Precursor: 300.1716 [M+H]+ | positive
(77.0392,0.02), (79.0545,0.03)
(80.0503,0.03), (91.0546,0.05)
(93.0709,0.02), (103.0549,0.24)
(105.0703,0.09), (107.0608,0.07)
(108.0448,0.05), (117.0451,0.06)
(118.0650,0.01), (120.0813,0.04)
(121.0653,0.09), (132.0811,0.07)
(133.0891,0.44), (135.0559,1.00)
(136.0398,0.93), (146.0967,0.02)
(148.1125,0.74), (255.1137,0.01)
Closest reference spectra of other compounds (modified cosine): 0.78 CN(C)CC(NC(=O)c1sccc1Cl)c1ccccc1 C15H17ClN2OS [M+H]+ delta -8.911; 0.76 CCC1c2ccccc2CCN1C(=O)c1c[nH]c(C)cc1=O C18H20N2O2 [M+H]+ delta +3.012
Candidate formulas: C11H27Cl2N5 (-0.1 ppm), C8H23FN7O2P (+2.8 ppm), C17H21N3O2 (+3.2 ppm), C9H25N5O4S (+5.3 ppm), C10H18FN9O (+8.3 ppm); 22 CHNOPSFCl formulas within 10 ppm
State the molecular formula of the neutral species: C17H21N3O2
Translate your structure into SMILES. Cc1ccc(C(=O)NC(CN(C)C)c2ccccc2)c(=O)[nH]1
Instrument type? Bruker timsTOF Pro 2
Energy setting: 40 eV
CCS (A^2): 172.0
